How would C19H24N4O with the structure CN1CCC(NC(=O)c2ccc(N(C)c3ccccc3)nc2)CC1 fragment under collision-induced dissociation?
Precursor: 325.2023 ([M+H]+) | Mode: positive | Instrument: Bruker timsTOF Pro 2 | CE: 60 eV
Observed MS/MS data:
(168.0688 100) <C11H8N2+>; (156.0811 26); (211.0869 25) <C13H11N2O+>; (115.0546 25); (182.0844 20) <C12H10N2+>; (141.0577 19); (183.0916 17) <C12H11N2+>; (106.0657 12) <C7H8N+>; (77.0396 7) <C6H5+>; (130.0660 6); (181.0766 5) <C12H9N2+>; (154.0660 4) <C11H8N+>; (78.0346 4) <C5H4N+>; (167.0731 3) <C12H9N+>; (129.0706 3); (155.0737 3); (140.0498 2); (166.0662 2) <C12H8N+>; (117.0583 2)
Ion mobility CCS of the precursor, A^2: 188.5
